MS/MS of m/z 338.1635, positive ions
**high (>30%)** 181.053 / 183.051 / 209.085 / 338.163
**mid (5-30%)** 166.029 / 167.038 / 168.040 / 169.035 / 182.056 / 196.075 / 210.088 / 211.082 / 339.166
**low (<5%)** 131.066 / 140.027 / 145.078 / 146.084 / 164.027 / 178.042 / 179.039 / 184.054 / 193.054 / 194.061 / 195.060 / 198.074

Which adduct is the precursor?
[M+H]+
Provide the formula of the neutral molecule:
C17H24ClN3O2
Identify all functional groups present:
amide; aniline nitrogen; benzene ring; aryl chloride
What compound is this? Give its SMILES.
CN1CCCN(CC(=O)NC2CCOCC2)c2cc(Cl)ccc21
Which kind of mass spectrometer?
Bruker timsTOF Pro 2
CE:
stepped 20/40/60 eV
Collision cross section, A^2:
184.3
